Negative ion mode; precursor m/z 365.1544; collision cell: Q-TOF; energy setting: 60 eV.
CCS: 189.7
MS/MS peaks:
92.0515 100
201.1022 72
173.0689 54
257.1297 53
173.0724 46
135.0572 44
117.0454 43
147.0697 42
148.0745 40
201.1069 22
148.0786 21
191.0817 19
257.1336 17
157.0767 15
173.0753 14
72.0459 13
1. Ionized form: [M+HCOO]-
2. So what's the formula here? C17H24N2O2S
3. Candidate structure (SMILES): O=C(CC)Nc1cccc(C(=O)NC2CCCC2SCC)c1
